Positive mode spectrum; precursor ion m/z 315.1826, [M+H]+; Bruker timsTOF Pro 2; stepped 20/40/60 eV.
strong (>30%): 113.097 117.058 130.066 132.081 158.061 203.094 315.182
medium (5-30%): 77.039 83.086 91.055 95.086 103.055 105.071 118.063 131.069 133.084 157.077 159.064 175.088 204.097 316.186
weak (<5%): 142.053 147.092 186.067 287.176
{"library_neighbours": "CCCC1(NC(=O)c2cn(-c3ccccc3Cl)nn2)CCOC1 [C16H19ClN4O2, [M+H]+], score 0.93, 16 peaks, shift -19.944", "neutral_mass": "314.1743", "formula": "C17H22N4O2", "fragments": "203.094 C10H11N4O+; 113.097 C7H13O+; 95.086 C7H11+; 91.055 C7H7+; 83.086 C6H11+", "smiles": "CCCC1(NC(=O)c2cn(-c3ccc(C)cc3)nn2)CCOC1"}
